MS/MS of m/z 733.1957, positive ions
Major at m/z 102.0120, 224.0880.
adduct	[2M+H]+
formula	C19H15FN4OS
precursor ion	C38H31F2N8O2S2+
smiles	O=C(CCc1c(-c2ccccc2)[nH]c2ccc(F)cc12)Nc1nncs1
instrument	Bruker timsTOF Pro 2
collision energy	60 eV
ccs	244.8
